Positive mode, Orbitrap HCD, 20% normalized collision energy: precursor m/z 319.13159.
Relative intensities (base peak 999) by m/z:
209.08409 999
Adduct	[M+H]+
Neutral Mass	318.1247
Formula	C16H19ClN4O
Groups	pyridine, piperidine, aryl chloride
Smiles	Cc1ccc(OCC2CCN(c3ccncc3Cl)CC2)nn1
